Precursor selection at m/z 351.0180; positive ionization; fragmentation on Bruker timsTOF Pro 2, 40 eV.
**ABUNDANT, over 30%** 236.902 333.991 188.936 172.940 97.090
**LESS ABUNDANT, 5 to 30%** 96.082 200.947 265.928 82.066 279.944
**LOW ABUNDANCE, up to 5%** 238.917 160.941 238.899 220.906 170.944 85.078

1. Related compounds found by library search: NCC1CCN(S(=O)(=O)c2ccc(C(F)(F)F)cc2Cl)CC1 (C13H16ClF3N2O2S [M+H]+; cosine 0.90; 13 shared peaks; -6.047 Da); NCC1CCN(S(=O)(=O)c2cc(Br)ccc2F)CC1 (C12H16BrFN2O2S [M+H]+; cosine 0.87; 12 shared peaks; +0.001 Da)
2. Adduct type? [M+H]+
3. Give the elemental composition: C12H16BrFN2O2S
4. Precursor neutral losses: H3N (ammonia) to 333.991
5. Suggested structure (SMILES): NCC1CCN(S(=O)(=O)c2c(F)cccc2Br)CC1
